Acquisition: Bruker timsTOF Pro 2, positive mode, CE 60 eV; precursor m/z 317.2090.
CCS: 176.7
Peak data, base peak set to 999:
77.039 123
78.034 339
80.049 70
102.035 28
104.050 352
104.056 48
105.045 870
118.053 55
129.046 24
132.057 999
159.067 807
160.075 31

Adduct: [M+H]+
Formula: C16H24N6O
Smiles: CC(C)CN(C(=O)NCc1cccnc1-n1cncn1)C(C)C
